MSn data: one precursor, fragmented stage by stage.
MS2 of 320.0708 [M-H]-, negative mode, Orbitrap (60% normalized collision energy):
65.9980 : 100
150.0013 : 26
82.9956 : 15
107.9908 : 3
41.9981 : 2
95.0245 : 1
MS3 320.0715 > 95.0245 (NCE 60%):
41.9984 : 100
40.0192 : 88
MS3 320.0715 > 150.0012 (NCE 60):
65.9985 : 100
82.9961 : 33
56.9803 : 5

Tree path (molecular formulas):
C14H14N3O4S- -(C10H11NO3S)-> C4H3N2O-
C14H14N3O4S- -(C7H10N2O3)-> C7H4NOS-
FORMULA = C14H15N3O4S
SMILES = NC(=O)C1(O)CCN(C(=O)c2cc(-c3cccs3)on2)CC1
